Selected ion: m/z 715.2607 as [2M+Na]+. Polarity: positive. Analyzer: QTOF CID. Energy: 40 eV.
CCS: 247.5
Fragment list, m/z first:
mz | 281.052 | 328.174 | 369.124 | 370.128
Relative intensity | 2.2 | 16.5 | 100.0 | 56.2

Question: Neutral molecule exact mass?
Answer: 346.1351
Question: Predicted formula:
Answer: C18H22N2O3S
